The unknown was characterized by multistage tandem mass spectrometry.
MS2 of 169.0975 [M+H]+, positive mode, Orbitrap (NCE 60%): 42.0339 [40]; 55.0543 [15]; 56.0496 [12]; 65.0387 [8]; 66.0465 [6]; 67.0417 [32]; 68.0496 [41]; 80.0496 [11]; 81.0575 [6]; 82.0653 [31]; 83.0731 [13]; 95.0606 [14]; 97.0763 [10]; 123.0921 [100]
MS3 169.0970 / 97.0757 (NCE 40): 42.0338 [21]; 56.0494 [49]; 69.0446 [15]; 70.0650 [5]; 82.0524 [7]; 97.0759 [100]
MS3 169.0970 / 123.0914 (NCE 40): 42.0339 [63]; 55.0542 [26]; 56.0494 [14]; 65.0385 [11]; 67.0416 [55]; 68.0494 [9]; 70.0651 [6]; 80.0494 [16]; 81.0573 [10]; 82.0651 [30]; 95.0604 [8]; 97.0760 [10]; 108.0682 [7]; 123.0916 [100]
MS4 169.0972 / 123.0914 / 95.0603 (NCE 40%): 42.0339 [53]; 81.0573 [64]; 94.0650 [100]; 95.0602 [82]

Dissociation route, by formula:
C8H13N2O2+, minus C3H4O2 gives C5H9N2+
C8H13N2O2+, minus CH2O2 gives C7H11N2+, minus C2H4 gives C5H7N2+
What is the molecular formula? C8H12N2O2. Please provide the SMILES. c1(C(C)C(=O)O)c(C)n[nH]c1C. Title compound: 2-(3,5-dimethyl-1H-pyrazol-4-yl)propanoic acid.
